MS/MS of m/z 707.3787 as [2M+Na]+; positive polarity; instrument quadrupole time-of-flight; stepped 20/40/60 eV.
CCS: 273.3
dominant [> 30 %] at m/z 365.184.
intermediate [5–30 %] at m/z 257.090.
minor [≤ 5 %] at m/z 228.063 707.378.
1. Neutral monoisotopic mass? 342.1943
2. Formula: C20H26N2O3
3. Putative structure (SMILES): C(C)Oc1ccccc1C(=O)NCC(=O)N1CC2(CCC2)C1C1CC1
